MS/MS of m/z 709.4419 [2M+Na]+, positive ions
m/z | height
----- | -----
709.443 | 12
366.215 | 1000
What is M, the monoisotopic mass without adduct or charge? 343.2260. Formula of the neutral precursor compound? C20H29N3O2. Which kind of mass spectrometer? Bruker timsTOF Pro 2. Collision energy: 20 eV. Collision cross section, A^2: 256.8.
